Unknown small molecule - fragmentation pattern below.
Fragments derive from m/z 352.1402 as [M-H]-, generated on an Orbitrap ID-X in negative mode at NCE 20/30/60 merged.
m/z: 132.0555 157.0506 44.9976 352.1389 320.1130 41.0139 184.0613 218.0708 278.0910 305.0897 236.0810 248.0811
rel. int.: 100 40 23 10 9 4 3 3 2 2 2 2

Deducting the [M-H]- adduct from the precursor gives 352.1402 + 1.0073 = 353.1475 Da.
Formula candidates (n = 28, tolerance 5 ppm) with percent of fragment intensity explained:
C12H20N9O2P -0.8 ppm, 95%
C13H20ClN9O -1.3 ppm, 81%
C18H19N5O3 -3.7 ppm, 100%
Final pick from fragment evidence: C18H19N5O3, at -3.7 ppm, RDBE 12.
Key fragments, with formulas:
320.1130 C17H14N5O2-, loss of methanol (CH4O)
157.0506 C8H5N4-, loss of C10H13NO3
132.0555 C7H6N3-, loss of C11H12N2O3
41.0139 CHN2-, loss of C17H17N3O3
Interpreted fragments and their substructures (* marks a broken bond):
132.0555 *Nc1nc2ccccc2n1*
With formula C18H19N5O3, the structure that explains the spectrum is COc1cc(OC)c(C2N=C(N)Nc3nc4ccccc4n32)cc1OC.
